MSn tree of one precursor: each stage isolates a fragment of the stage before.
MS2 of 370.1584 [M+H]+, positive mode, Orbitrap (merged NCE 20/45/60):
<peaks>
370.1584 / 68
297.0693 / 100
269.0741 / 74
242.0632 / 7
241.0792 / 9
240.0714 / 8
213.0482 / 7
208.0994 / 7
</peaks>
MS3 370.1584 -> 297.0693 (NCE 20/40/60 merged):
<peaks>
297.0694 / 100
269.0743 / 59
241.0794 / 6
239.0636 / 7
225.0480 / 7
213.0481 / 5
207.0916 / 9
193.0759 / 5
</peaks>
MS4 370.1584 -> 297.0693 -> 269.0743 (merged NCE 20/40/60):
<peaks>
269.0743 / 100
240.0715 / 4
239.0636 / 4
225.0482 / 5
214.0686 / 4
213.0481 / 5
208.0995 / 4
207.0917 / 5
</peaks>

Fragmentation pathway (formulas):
C20H24N3O2S+ -(C4H11N)-> C16H13N2O2S+ -(CO)-> C15H13N2OS+
{"formula": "C20H23N3O2S", "smiles": "CCN(CC)C(=O)c1sc2nc(-c3ccco3)c3c(c2c1N)CCCC3", "name": "1-amino-N,N-diethyl-5-(furan-2-yl)-6,7,8,9-tetrahydrothieno[2,3-c]isoquinoline-2-carboxamide"}
